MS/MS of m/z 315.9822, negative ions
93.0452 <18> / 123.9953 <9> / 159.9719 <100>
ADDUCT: [M+Cl]-
FORMULA: C12H9Cl2N3O
SMILES: O=C(Nc1cccnc1)Nc1cc(Cl)ccc1Cl
INSTRUMENT: Orbitrap ID-X
COLLISION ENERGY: 60% (normalized)
